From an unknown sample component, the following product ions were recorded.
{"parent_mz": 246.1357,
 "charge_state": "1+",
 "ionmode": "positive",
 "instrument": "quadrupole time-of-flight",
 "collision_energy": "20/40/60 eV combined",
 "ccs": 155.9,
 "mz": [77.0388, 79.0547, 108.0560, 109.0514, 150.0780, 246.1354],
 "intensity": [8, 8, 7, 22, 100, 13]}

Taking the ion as [M+H]+, the neutral mass is 246.1357 - 1.0073 = 245.1284 Da.
A 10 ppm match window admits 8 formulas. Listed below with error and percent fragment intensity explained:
C12H15N5O +3.1 ppm, 100%
C10H20N3O2P -3.6 ppm, 100%
C11H19NO5 +8.6 ppm, 94%
Fragment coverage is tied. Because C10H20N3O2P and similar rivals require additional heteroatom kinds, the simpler C12H15N5O is chosen (+3.1 ppm; RDBE 8).
How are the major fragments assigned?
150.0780 C6H8N5+, loss of C6H8O
79.0547 C6H7+, loss of C6H9N5O
77.0388 C6H5+, loss of C6H11N5O
Assign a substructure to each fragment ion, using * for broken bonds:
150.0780 *Nc1cc(C)nc2ncnn12
79.0547 *CC1C=CC(*)C1
77.0388 *CC1C=CC(*)C1
The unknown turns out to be [(1R,4S)-4-({5-methyl-[1,2,4]triazolo[1,5-a]pyrimidin-7-yl}amino)cyclopent-2-en-1-yl]methanol; its formula is C12H15N5O and its SMILES is Cc1cc(NC2C=CC(CO)C2)n2ncnc2n1.
Note: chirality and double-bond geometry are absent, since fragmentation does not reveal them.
